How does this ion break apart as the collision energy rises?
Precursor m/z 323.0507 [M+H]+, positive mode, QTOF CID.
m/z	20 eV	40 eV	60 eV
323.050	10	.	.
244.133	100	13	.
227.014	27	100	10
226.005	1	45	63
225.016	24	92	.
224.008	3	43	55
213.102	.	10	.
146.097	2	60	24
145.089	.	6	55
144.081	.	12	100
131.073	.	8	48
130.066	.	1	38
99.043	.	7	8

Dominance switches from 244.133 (C13H16N4O+) to 144.081 (C10H10N+) across the collision energy range.
Product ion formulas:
244.133 C13H16N4O+; 225.016 C10H12BrN+; 224.008 C10H11BrN+; 146.097 C10H12N+; 145.089 C10H11N+; 144.081 C10H10N+
Give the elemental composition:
C13H15BrN4O
Connectivity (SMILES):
Cc1cc2c(cc1Br)N(Cc1nc(=O)[nH][nH]1)CCC2
